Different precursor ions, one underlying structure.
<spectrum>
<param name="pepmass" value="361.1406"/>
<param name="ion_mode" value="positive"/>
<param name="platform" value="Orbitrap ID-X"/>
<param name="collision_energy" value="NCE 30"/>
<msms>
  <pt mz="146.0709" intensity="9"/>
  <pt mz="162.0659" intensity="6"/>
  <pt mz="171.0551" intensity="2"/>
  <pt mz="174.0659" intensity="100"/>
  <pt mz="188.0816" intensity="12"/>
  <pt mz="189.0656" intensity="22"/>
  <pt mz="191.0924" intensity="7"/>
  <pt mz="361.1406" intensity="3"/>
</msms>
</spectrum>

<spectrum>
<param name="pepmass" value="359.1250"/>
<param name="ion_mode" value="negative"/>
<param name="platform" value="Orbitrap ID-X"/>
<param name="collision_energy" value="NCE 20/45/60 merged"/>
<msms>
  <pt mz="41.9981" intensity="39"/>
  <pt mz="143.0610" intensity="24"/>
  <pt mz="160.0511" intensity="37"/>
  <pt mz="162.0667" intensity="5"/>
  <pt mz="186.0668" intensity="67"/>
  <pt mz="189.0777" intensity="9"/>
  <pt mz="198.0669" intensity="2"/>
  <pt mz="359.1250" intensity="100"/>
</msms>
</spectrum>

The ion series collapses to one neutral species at 360.1333 from 361.1406 as [M+H]+, 360.1323 from 359.1250 as [M-H]-.
Which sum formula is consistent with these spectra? C19H16N6O2
Assign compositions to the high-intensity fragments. from the [M+H]+ precursor, 191.0924 C9H11N4O+; 188.0816 C10H10N3O+; 174.0659 C9H8N3O+; 162.0659 C8H8N3O+; 146.0709 C8H8N3+
What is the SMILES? O=C(c1cc(-c2ccccc2)n[nH]1)N1CCc2nc3cc[nH]n3c(=O)c2C1
